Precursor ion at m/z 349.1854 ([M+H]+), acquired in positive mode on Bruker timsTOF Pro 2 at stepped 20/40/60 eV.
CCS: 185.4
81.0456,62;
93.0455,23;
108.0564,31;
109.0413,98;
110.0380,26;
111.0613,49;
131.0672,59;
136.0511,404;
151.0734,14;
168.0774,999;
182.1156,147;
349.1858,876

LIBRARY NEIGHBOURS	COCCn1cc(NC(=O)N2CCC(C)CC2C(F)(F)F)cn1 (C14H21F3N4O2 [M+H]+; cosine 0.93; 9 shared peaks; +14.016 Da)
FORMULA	C15H23F3N4O2
GROUPS	methoxy; urea; pyrazole; trifluoromethyl
SMILES	COCCn1cc(NC(=O)N(C)C2CCCCC2C(F)(F)F)cn1
NAME	3-[1-(2-methoxyethyl)-1H-pyrazol-4-yl]-1-methyl-1-[(1S,2R)-2-(trifluoromethyl)cyclohexyl]urea
